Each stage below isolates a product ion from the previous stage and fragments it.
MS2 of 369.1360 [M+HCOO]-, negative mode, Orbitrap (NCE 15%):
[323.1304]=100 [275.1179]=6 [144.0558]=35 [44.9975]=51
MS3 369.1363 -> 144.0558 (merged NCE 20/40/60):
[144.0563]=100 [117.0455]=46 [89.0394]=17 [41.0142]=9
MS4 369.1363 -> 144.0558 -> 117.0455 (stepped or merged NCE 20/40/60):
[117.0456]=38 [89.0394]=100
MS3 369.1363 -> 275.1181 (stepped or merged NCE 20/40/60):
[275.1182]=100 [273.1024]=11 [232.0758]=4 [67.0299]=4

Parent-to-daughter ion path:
C19H18FN4O3- -(C11H12FNO3)-> C8H6N3- -(CHN)-> C7H5N2-
FORMULA	C18H17FN4O
SMILES	N(CCn1cc(-c2ccccc2)nn1)C(=O)c1cccc(C)c1F
